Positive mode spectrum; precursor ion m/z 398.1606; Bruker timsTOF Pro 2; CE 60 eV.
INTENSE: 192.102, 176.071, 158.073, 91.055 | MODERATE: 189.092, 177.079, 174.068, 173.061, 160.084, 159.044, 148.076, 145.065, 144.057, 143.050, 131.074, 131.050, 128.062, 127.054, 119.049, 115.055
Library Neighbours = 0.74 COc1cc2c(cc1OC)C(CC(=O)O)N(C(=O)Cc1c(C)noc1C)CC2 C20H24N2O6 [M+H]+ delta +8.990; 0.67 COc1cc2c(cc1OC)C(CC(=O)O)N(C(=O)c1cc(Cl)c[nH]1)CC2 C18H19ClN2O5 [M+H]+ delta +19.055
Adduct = [M+H]+
Neutral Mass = 397.1525
Formula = C22H23NO6
Fragments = 192.102 C11H14NO2+, 177.079 C10H11NO2+, 176.071 C10H10NO2+, 174.068 C11H10O2+, 158.073 C11H10O+, 145.065 C10H9O+, 119.049 C8H7O+, 91.055 C7H7+
Diagnostic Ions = 91.055 = benzyl/tropylium
Name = 2-[2-(2,3-dihydro-1-benzofuran-2-carbonyl)-6,7-dimethoxy-1,2,3,4-tetrahydroisoquinolin-1-yl]acetic acid
Smiles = COc1cc2c(cc1OC)C(CC(=O)O)N(C(=O)C1Cc3ccccc3O1)CC2
